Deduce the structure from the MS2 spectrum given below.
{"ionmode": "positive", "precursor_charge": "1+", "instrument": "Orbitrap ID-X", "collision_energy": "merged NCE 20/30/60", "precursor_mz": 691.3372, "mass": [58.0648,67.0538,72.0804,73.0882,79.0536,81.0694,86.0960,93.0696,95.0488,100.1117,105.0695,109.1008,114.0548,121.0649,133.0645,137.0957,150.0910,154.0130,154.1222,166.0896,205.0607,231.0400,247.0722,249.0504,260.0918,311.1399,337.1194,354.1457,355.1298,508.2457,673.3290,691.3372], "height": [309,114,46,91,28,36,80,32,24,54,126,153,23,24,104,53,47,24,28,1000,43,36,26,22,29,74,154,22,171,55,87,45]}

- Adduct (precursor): [M+H]+
- Formula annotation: C34H50N4O9S
- Annotated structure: CC(C)C1OC(=O)C2C(S(=O)(=O)CCN(CC)CC)CCN2C(=O)c2coc(n2)CC(=O)CC(O)C=C(C)C=CCNC(=O)C=CC1C
- Identified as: Dalfopristin
